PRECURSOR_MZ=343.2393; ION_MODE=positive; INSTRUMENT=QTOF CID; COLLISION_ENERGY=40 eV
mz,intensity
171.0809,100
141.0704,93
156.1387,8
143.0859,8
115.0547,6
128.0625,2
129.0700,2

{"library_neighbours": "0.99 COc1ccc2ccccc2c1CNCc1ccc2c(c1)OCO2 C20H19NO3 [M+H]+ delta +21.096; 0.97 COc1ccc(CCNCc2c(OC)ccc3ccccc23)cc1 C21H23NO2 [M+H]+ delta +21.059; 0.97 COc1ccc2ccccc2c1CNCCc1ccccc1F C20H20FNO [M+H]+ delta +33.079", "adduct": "[M+H]+", "formula": "C21H30N2O2", "precursor_ion": "C21H31N2O2+", "fragments": "171.0809 C12H11O+, 156.1387 C9H18NO+, 141.0704 C11H9+", "smiles": "c1ccc2c(CNCC3CCN(CC(C)O)CC3)c(OC)ccc2c1"}
